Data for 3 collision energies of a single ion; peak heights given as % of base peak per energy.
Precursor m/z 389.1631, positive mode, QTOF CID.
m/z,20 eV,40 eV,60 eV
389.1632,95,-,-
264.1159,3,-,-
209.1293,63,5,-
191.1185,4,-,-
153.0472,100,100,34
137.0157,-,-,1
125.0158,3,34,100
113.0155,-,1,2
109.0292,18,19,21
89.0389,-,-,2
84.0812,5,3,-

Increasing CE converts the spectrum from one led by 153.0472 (C9H10Cl+) to one led by 125.0158 (C7H6Cl+).
Q: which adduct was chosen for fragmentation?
[M+H]+
Fragment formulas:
209.1293 C11H17N2O2+; 153.0472 C9H10Cl+; 125.0158 C7H6Cl+; 109.0292 C6H5O2+
So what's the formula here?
C21H25ClN2O3
SMILES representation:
o1ccc(C(=O)NC2CCN(C(=O)C(C)(C)c3ccc(Cl)cc3)CC2)c1C
